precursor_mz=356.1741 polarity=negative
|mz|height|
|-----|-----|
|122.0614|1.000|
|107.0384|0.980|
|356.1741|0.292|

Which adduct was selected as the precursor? [M-H]-. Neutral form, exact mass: 357.1801. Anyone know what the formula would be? C18H23N5O3. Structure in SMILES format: COc1cccc(CC(=O)NC2CCC(=O)N(C)C2c2ccnn2C)n1. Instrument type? Bruker timsTOF Pro 2. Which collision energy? 20/40/60 eV combined. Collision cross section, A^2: 187.4.
